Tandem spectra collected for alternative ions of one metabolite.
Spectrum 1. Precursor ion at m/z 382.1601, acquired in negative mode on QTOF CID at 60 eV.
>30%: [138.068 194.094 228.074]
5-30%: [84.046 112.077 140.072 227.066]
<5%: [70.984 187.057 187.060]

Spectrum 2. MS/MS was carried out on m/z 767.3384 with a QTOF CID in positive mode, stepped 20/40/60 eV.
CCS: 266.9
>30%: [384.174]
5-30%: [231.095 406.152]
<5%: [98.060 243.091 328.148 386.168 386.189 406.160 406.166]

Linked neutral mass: 383.1674 from 382.1601 as [M-H]-; 383.1656 from 767.3384 as [2M+H]+
formula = C21H25N3O2S
fragments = from the [M-H]- precursor, 228.074 C13H12N2S-; 227.066 C13H11N2S-; 140.072 C7H10NO2-; 112.077 C6H10NO-; 84.046 C4H6NO-
smiles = CCC(=O)N1CCC(C(=O)Nc2nc(-c3ccc4c(c3)CCCC4)cs2)C1
name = 1-propanoyl-N-[4-(5,6,7,8-tetrahydronaphthalen-2-yl)-1,3-thiazol-2-yl]pyrrolidine-3-carboxamide
